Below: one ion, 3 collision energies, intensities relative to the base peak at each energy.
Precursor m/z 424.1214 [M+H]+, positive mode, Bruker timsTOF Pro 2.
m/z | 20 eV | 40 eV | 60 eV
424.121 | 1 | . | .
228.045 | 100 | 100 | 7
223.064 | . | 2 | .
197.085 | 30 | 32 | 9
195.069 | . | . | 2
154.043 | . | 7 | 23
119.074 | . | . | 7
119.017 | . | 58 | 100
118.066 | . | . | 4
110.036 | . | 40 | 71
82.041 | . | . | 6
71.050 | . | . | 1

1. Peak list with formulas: 197.085 C10H14ClN2+, 154.043 C8H9ClN+, 119.017 C4H7O2S+, 110.036 C4H4N3O+
2. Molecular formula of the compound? C18H22ClN5O3S
3. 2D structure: O=C(Nc1ccnn1C1CCS(=O)(=O)C1)N1CCN(c2cccc(Cl)c2)CC1
